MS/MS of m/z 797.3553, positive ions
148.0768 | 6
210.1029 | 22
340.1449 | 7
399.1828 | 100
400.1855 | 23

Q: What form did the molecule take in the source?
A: [2M+H]+
Q: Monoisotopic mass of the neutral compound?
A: 398.1743
Q: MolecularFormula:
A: C24H22N4O2
Q: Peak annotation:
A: 399.1828 C24H23N4O2+, 340.1449 C22H18N3O+, 210.1029 C13H12N3+, 148.0768 C9H10NO+
Q: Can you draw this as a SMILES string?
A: c1(C(CC(=O)Nc2cccc(-c3nc4ccccc4[nH]3)c2)NC(C)=O)ccccc1
Q: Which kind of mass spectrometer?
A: Bruker timsTOF Pro 2
Q: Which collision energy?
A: 20/40/60 eV combined
Q: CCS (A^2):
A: 276.4
